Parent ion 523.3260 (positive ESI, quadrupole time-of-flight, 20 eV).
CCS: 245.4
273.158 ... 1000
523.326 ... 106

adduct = [2M+Na]+
formula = C14H22N2O2
fragments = 273.158 C14H22N2NaO2+
